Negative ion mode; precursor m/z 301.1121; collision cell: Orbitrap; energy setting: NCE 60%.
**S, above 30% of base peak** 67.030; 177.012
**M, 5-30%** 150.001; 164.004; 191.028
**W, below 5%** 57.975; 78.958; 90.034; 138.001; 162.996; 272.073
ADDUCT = [M-H]-
FORMULA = C15H18N4OS
SMILES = CCOc1cccc2sc(NCCCn3ccnc3)nc12
NAME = N-(3-(1H-imidazol-1-yl)propyl)-4-ethoxybenzo[d]thiazol-2-amine
